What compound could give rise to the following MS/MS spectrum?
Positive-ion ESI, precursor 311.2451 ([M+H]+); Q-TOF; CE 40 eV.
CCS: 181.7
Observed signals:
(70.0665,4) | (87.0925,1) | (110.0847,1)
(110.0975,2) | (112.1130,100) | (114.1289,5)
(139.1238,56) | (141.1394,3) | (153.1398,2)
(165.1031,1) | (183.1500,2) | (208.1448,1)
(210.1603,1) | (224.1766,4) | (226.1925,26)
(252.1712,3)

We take [M+H]+, so the intact neutral weighs 311.2451 - 1.0073 = 310.2378 Da.
Candidate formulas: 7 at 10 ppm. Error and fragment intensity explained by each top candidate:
C9H30N10S +0.8 ppm, 52%
C16H30N4O2 +3.1 ppm, 98%
C9H27FN10O +8.0 ppm, 70%
C11H28F2N8 -8.6 ppm, 53%
C21H30N2 -9.9 ppm, 80%
m/z 226.1925 -> C12H24N3O+ (from C16H30N4O2); no match within C21H30N2.
The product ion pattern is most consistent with C16H30N4O2 (mass error +3.1 ppm, RDBE 4).
Assign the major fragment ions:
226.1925 C12H24N3O+, loss of C4H7NO
224.1766 C12H22N3O+, loss of C4H9NO
139.1238 C8H15N2+, loss of C8H16N2O2
114.1289 C7H16N+, loss of C9H15N3O2
112.1130 C7H14N+, loss of C9H17N3O2
Pieces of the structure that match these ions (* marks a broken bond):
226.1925 *N1CCN(C2CCCN(C(C)C)C2=O)CC1
224.1766 *N1CCN(C2CCCN(C(C)C)C2=O)CC1
Answer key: 4-[2-oxo-1-(propan-2-yl)piperidin-3-yl]-N-(propan-2-yl)piperazine-1-carboxamide (C16H30N4O2); SMILES CC(C)NC(=O)N1CCN(C2CCCN(C(C)C)C2=O)CC1
Stereochemistry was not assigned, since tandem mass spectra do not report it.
